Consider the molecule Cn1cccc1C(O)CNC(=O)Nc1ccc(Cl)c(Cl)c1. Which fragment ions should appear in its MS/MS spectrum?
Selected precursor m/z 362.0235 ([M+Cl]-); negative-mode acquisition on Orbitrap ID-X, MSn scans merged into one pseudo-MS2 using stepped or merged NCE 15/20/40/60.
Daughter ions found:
41.998:84[CNO-] 123.996:2[C6H3ClN-] 137.072:13[C7H9N2O-] 159.973:59[C6H4Cl2N-] 165.067:100[C8H9N2O2-] 326.046:65[C14H14Cl2N3O2-] 362.023:18
